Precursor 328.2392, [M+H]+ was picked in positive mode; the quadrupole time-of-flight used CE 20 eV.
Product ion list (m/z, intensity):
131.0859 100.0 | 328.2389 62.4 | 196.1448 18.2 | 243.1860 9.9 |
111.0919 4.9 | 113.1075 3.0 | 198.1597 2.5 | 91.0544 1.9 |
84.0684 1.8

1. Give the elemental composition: C20H29N3O
2. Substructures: amide, tertiary amine, benzene ring, piperazine
3. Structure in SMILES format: CC(=Cc1ccccc1)CN1CCN(C(C)C(=O)NC2CC2)CC1
